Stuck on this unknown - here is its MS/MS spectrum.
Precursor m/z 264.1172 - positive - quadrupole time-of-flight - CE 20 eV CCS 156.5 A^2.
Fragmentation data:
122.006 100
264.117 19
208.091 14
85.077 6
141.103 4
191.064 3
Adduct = [M+H]+
Formula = C13H17N3OS
Smiles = CCC(=O)N1CCC(NCc2cc(C#N)cs2)C1
